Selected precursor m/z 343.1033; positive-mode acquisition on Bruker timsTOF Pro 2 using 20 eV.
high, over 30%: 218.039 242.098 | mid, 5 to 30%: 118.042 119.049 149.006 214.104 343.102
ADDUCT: [M+H]+
FORMULA: C17H15FN4OS
SMILES: c1cc(C(=O)Nc2ccc(C)cc2F)ccc1CSc1nnc[nH]1
